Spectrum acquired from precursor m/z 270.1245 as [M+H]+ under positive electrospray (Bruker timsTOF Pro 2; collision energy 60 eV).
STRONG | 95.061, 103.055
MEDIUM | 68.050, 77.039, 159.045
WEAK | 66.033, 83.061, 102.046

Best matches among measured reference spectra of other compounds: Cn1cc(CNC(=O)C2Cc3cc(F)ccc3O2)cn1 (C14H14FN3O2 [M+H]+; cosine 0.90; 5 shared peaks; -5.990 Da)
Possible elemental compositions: C10H18F3N3S (-0.5 ppm), C12H16FN3O3 (-1.3 ppm), C15H15N3O2 (+3.0 ppm), C12H19ClF3N (+5.2 ppm), C8H12FN9O (+8.7 ppm); 18 CHNOPSFCl formulas within 10 ppm
Molecular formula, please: C15H15N3O2
What's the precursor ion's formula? C15H16N3O2+
Diagnostic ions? 77.039 = phenyl
Structure, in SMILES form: Cc1ccc2oc(C(=O)NCc3cnn(C)c3)cc2c1
